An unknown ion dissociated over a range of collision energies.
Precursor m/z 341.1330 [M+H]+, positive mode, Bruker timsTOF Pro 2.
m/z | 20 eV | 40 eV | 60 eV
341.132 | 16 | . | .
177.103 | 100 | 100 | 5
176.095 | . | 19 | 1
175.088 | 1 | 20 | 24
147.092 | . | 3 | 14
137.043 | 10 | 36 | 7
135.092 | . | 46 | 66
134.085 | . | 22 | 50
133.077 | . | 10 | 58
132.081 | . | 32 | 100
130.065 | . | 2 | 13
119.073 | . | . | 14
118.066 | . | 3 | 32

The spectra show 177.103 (C10H13N2O+) as the strongest signal at low energy, with 132.081 (C9H10N+) taking its place at high energy.
fragments	177.103 C10H13N2O+; 176.095 C10H12N2O+; 175.088 C10H11N2O+; 147.092 C9H11N2+; 137.043 C8H9S+; 135.092 C8H11N2+; 134.085 C8H10N2+; 133.077 C8H9N2+
formula	C19H20N2O2S
smiles	CC(=O)N1CCc2cc(NC(=O)CSc3ccc(C)cc3)ccc21
